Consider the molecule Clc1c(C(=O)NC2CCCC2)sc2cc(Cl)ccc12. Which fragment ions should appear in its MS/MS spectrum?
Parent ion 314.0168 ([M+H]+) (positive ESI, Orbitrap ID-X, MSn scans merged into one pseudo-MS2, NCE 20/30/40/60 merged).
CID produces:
strong (>30%): 165.964 200.933 228.928 245.954 314.017
medium (5-30%): 44.013 89.038 156.961 158.976 167.979
weak (<5%): 69.070 87.023 92.979 121.992 122.999 130.995 202.948
